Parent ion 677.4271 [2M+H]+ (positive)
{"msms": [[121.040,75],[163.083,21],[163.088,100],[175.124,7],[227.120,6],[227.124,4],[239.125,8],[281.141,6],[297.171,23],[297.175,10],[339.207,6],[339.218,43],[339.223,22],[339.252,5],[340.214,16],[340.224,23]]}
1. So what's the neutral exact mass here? 338.2107
2. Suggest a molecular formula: C20H26N4O
3. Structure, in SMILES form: Cc1cccc(N2CCN(C(=O)c3ccc(NC(C)C)nc3)CC2)c1
4. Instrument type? Bruker timsTOF Pro 2
5. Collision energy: 60 eV
6. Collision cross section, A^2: 287.4
